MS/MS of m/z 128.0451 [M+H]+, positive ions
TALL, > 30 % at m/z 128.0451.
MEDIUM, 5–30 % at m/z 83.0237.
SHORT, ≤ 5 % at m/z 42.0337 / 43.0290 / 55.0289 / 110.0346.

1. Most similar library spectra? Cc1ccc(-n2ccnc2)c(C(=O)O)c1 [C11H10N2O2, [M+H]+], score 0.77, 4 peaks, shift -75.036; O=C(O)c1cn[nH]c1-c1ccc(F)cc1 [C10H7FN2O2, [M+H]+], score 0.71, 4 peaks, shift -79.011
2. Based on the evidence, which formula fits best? C4H5N3O2
3. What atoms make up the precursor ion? C4H6N3O2+
4. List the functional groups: carboxylic acid
5. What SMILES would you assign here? Cn1cnc(C(=O)O)n1
6. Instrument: Orbitrap ID-X
7. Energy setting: stepped or merged NCE 20/60
